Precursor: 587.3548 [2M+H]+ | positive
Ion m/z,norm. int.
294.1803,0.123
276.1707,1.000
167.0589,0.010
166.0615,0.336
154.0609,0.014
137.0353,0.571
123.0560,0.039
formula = C15H23N3O3
fragments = 294.1803 C15H24N3O3+; 276.1707 C15H22N3O2+; 166.0615 C7H8N3O2+; 137.0353 C6H5N2O2+; 123.0560 C6H7N2O+
smiles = c1c(C(N)=O)c[nH]c1C(=O)NCC(C)(C)C1(O)CCCC1
instrument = Bruker timsTOF Pro 2
collision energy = stepped 20/40/60 eV
ccs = 238.8
